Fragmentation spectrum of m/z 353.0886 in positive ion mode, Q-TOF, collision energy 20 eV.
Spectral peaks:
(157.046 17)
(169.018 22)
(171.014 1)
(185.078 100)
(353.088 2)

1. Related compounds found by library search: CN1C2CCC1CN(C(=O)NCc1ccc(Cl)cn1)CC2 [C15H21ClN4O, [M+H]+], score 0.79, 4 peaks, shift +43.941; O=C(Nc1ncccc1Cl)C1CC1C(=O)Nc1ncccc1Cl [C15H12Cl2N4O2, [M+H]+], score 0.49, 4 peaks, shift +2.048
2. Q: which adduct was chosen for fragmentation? [M+H]+
3. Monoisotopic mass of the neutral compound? 352.0806
4. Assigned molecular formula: C15H14F2N4O2S
5. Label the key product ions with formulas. 185.078 C10H11F2O+; 169.018 C5H5N4OS+; 157.046 C8H7F2O+
6. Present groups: benzene ring
7. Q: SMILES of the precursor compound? CCC(Nc1nnc(-c2ccon2)s1)c1ccc(OC(F)F)cc1
